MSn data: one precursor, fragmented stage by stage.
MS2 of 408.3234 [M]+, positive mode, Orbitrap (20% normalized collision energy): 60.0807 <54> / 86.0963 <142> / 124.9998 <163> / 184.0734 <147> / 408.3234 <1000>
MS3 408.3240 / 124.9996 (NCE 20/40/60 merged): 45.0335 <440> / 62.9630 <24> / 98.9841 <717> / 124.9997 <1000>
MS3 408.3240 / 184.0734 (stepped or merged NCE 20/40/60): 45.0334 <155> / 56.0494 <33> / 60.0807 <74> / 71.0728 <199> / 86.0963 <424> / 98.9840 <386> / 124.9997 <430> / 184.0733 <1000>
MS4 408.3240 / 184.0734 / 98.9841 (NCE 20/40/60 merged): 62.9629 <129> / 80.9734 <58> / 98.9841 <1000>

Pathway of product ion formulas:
C21H47NO4P+, minus C19H41N gives C2H6O4P+
C21H47NO4P+, minus C16H32 gives C5H15NO4P+, minus C5H11N gives H4O4P+
- Molecular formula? C21H47NO4P+
- Superclass/class: Quaternary ammonium salts
- Putative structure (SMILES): C(CCCCCCCCCC)CCCCCOP(=O)(O)OCC[N+](C)(C)C
- Structure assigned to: Miltefosine
- Known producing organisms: Xenorhabdus nematophila, Carica papaya
